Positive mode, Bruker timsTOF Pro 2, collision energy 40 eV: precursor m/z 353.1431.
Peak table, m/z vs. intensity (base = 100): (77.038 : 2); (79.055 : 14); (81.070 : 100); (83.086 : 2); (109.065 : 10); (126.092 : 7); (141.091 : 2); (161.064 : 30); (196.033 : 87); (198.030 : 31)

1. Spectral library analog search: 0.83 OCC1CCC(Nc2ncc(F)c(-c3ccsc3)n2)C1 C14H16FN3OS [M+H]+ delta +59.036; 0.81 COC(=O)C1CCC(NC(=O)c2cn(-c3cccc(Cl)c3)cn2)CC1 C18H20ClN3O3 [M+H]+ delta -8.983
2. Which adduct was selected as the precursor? [M+H]+
3. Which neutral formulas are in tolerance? C18H22ClFN2O2 (+1.2 ppm), C14H24O10 (-3.2 ppm), C15H22F2O7 (+7.0 ppm), C10H23F3N4O4S (-9.6 ppm); 76 CHNOPSFCl formulas within 10 ppm
4. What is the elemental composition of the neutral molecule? C18H22ClFN2O2
5. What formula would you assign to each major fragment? 196.033 C10H8ClFN+; 161.064 C10H8FN+; 126.092 C7H12NO+; 81.070 C6H9+; 79.055 C6H7+
6. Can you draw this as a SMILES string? COC1CCCC(C(=O)NCCc2c[nH]c3cc(F)c(Cl)cc23)C1
